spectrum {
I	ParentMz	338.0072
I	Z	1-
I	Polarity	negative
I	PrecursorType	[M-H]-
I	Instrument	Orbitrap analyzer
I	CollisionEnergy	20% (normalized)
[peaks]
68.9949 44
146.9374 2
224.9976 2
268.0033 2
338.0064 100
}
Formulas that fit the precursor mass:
C13H10NO8P (+0.2 ppm), C13H7F6NOS (-2.3 ppm), C9H10ClF4NO6 (+3.5 ppm); 57 CHNOPSFCl formulas within 5 ppm
Predicted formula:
C13H7F6NOS
Putative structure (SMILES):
O=C(Nc1ccc(-c2ccccc2C(F)(F)F)s1)C(F)(F)F
Which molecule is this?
2,2,2-trifluoro-N-{5-[2-(trifluoromethyl)phenyl]-2-thienyl}acetamide
